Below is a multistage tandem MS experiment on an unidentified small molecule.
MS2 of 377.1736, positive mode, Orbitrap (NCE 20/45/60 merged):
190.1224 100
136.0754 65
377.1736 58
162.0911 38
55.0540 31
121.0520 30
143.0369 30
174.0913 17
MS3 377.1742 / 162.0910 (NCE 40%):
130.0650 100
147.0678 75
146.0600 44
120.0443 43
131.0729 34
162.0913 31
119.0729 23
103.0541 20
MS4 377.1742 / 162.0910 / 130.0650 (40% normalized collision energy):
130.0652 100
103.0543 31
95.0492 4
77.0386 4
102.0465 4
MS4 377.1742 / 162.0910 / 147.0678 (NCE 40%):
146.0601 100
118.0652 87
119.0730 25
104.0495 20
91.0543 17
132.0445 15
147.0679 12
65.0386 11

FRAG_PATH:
C19H26ClN4O2+, minus C9H14ClN3O gives C10H12NO+, minus CH4O gives C9H8N+
C19H26ClN4O2+, minus C9H14ClN3O gives C10H12NO+, minus CH3 gives C9H9NO+
Adduct	[M+H]+
Formula	C19H25ClN4O2
Smiles	COc1ccccc1N1CCC(NC(=O)Cn2nc(C)c(Cl)c2C)CC1
